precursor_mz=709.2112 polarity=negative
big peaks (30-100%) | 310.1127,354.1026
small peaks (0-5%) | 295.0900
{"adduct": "[2M-H]-", "formula": "C16H21NO6S", "fragments": "354.1026 C16H20NO6S-, 310.1127 C15H20NO4S-", "smiles": "C1CCC2OCCN(S(=O)(=O)c3ccc(OC)c(CC(=O)O)c3)C12", "instrument": "Bruker timsTOF Pro 2", "collision_energy": "20 eV", "ccs": "246.8"}
